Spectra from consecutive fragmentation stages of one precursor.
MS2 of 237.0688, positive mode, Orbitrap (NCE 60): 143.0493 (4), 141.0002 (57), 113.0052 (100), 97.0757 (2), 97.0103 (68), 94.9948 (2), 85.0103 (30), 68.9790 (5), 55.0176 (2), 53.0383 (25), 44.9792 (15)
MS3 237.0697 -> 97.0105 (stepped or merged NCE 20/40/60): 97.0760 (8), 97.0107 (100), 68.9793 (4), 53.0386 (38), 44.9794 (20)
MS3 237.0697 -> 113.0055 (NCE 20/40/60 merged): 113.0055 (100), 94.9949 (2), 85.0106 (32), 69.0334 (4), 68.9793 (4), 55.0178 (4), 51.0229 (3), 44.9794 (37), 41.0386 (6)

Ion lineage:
C11H13N2O2S+ -(C6H8N2O2)-> C5H5S+
C11H13N2O2S+ -(C6H8N2O)-> C5H5OS+
PRECURSOR_TYPE: [M+H]+
Which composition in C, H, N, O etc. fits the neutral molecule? C11H12N2O2S
Structure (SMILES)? Cc1cc(C)n(Cc2ccc(C(=O)O)s2)n1
